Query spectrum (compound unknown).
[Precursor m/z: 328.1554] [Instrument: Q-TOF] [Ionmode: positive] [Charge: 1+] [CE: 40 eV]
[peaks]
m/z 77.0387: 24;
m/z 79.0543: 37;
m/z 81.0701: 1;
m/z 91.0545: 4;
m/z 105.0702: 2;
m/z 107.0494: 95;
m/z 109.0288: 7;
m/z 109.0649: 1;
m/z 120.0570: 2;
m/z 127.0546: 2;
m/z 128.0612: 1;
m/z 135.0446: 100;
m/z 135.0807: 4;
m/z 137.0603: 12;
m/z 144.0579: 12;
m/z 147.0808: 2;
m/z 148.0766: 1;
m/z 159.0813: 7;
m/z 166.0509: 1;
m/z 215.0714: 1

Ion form [M+H]+; neutral M computed as 328.1554 - 1.0073 = 327.1481.
10 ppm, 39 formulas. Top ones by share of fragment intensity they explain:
C16H22FNO5 -0.2 ppm, 99%
C12H21N7O2S +1.2 ppm, 100%
C19H21NO4 +3.3 ppm, 100%
C12H18FN7O3 +8.0 ppm, 100%
Equal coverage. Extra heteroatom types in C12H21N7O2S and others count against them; C19H21NO4 stands (+3.3 ppm, RDBE 10).
Explaining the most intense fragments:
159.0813 C11H11O+, loss of C8H11NO3
144.0579 C10H8O+, loss of C9H14NO3
137.0603 C8H9O2+, loss of C11H13NO2
135.0807 C9H11O+, loss of C10H11NO3
135.0446 C8H7O2+, loss of C11H15NO2
109.0288 C6H5O2+, loss of C13H17NO2
107.0494 C7H7O+, loss of C12H15NO3
79.0543 C6H7+, loss of C13H15NO4
77.0387 C6H5+, loss of C13H17NO4; phenyl
Give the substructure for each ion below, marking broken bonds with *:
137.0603 *C(=O)c1ccoc1C1CC1
135.0807 *CC(*)c1cccc(OC)c1
135.0446 *C(=O)c1ccoc1C1CC1
79.0543 *c1cccc(*)c1
Annotated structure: 1-(2-cyclopropylfuran-3-carbonyl)-5-(3-methoxyphenyl)pyrrolidin-3-ol (C19H21NO4), COc1cccc(C2CC(O)CN2C(=O)c2ccoc2C2CC2)c1
